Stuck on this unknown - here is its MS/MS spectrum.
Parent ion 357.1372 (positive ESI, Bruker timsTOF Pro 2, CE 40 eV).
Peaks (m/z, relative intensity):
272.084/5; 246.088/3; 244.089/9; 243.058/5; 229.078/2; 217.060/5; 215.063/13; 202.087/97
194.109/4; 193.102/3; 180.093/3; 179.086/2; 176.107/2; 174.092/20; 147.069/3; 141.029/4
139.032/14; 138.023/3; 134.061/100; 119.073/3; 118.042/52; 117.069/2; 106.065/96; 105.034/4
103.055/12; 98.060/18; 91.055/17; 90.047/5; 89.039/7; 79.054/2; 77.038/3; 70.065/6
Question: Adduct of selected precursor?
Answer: [M+H]+
Question: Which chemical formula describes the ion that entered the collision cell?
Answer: C20H22ClN2O2+
Question: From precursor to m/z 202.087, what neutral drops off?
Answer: C8H10ClN
Question: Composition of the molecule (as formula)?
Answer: C20H21ClN2O2
Question: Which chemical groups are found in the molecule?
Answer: amide; lactam; benzene ring; aryl chloride
Question: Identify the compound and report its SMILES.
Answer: O=C(NCCc1cccc(Cl)c1)c1ccc(CN2CCCC2=O)cc1
